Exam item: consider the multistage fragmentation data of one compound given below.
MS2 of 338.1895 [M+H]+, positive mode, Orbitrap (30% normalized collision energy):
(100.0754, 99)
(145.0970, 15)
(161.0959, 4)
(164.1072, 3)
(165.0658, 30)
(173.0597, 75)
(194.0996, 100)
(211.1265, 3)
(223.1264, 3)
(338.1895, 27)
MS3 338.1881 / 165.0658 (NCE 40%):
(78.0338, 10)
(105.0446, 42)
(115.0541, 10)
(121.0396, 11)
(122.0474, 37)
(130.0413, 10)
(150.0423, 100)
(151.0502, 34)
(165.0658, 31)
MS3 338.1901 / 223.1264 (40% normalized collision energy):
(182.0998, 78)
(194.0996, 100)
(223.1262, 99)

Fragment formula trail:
C17H28N3O2S+, minus C5H9NO2 gives C12H19N2S+
Predicted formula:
C17H27N3O2S
Write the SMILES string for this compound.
C1CCCC(c2csc(CCNC(=O)CN3CCOCC3)n2)C1
